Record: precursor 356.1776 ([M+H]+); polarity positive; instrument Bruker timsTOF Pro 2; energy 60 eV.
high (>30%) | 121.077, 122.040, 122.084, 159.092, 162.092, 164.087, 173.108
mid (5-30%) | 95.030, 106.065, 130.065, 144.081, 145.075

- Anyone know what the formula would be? C20H22FN3O2
- What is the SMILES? CC(=O)N(C)c1cccc(NC2CCCN(c3ccccc3F)C2=O)c1
